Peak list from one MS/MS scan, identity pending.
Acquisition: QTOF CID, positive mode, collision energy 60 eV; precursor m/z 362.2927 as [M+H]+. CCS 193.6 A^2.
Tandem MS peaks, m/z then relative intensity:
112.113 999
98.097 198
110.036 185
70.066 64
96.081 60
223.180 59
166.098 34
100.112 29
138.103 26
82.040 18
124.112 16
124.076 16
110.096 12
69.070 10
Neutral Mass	361.2842
Fragments	223.180 C13H23N2O+; 166.098 C8H12N3O+; 112.113 C7H14N+; 110.036 C4H4N3O+; 98.097 C6H12N+; 96.081 C6H10N+; 70.066 C4H8N+
Formula	C20H35N5O
Groups	tertiary amine; urea; piperidine; pyrazole
Smiles	C1CCN(C(=O)Nc2cnn(CC(C)C)c2)CC1CN1CCC(C)CC1
